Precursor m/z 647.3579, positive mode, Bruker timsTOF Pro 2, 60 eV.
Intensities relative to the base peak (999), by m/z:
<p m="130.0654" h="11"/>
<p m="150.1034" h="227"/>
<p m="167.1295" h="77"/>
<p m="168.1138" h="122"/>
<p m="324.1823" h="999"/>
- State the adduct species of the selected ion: [2M+H]+
- Which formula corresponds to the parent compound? C18H21N5O
- Peak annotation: 324.1823 C18H22N5O+; 167.1295 C8H15N4+; 150.1034 C8H12N3+
- Functional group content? amide; nitrile; benzene ring
- Structure, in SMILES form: CCc1nnc2n1CC(NC(=O)CCc1ccc(C#N)cc1)CC2
